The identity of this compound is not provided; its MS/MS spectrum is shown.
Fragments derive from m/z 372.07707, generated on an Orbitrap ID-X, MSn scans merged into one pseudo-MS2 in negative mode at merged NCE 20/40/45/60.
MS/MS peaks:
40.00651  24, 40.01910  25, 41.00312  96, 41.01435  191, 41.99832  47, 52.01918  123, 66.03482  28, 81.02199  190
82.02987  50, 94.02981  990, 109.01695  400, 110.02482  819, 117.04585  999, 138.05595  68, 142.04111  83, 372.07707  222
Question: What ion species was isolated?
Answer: [M-H]-
Question: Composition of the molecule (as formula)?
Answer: C16H15N5O4S
Question: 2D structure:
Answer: CCOc1ncccc1S(=O)(=O)NC(=O)c1ccc(-n2cnnc2)cc1
